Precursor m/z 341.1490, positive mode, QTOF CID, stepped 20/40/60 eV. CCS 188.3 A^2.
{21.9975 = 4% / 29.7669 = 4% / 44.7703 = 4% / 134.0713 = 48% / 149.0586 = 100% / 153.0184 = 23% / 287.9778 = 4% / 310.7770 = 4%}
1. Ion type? [M+H]+
2. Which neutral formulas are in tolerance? C19H20N2O4 (-1.7 ppm), C20H21FN2S (+2.3 ppm), C12H17FN8O3 (+2.8 ppm); 63 CHNOPSFCl formulas within 10 ppm
3. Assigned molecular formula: C19H20N2O4
4. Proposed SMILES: CNC(=O)C1CN(Cc2ccc3c(c2)OCCO3)c2ccccc2O1
